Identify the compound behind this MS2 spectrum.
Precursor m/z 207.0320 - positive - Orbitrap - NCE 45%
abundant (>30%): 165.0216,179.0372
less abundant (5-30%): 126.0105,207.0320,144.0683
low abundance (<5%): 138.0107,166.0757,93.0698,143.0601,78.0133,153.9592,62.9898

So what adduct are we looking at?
[M+H-H2O]+
Formula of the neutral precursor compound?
C10H9ClN2O2
Inferred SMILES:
O=C(O)CCc1nc2c(Cl)cccc2[nH]1
